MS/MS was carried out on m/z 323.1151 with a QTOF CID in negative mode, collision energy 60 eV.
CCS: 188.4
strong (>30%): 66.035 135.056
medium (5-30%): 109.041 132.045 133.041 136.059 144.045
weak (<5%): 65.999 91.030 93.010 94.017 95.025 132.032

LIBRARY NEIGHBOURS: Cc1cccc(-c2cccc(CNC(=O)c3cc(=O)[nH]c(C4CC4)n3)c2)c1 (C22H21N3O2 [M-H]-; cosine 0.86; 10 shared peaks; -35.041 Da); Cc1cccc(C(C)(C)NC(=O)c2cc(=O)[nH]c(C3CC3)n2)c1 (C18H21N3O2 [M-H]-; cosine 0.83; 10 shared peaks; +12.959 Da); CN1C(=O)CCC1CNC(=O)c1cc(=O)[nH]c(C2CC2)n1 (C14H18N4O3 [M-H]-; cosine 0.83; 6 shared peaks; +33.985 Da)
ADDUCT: [M-H]-
FORMULA: C17H16N4O3
FRAGMENTS: 144.045 C9H6NO-; 135.056 C7H7N2O-; 133.041 C7H5N2O-
SMILES: O=C(NCc1ccc2c(c1)CNC2=O)c1cc(=O)[nH]c(C2CC2)n1
NAME: 2-cyclopropyl-6-oxo-N-[(1-oxo-2,3-dihydro-1H-isoindol-5-yl)methyl]-1,6-dihydropyrimidine-4-carboxamide
